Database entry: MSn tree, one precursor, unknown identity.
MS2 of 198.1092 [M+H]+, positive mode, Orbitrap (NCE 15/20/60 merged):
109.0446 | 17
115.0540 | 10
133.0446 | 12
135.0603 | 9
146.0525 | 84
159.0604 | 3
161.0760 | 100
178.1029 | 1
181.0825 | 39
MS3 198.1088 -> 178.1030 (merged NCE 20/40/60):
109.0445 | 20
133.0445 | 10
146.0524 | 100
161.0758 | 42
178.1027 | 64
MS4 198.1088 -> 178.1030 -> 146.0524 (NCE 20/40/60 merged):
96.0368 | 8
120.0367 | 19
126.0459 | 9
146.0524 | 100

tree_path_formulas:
C11H14F2N+ -(FH)-> C11H13FN+ -(CH6N)-> C10H7F+
FORMULA: C11H13F2N
SMILES: NCC(=CF)CCc1ccc(F)cc1
NAME: Mofegiline
